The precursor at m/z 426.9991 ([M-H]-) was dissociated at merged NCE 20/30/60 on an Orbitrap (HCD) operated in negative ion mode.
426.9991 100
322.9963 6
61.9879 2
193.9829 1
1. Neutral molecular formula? C17H12Cl2F2N4OS
2. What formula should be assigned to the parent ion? C17H11Cl2F2N4OS-
3. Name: BMS-3
4. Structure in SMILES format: c1(-n2nc(C(F)F)cc2-c2cnc(NC(=O)C3CC3)s2)c(Cl)cccc1Cl
